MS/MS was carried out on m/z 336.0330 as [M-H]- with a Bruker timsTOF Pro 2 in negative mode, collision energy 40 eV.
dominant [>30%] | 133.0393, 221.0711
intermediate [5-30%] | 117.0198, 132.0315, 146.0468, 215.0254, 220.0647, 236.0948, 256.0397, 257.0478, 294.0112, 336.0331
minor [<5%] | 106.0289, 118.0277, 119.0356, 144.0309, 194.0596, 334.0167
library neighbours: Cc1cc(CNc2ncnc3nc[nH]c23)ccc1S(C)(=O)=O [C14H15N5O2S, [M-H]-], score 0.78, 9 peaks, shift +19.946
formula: C13H12ClN5O2S
fragments: 221.0711 C12H7N5-; 146.0468 C6H4N5-; 132.0315 C5H2N5-
groups: sulfone; benzene ring; imidazole; pyrimidine; aryl chloride
smiles: CS(=O)(=O)c1ccc(CNc2ncnc3nc[nH]c23)cc1Cl
name: N-[(3-chloro-4-methanesulfonylphenyl)methyl]-7H-purin-6-amine
